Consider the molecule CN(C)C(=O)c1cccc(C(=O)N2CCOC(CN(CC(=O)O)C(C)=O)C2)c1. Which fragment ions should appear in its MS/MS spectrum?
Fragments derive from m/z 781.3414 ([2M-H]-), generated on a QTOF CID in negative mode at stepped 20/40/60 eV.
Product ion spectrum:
Strong | 390.167 [C19H24N3O6-]
Medium | 192.067 [C10H10NO3-] / 348.156 [C17H22N3O5-]
Weak | 235.108 [C12H15N2O3-]
CCS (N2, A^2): 258.2
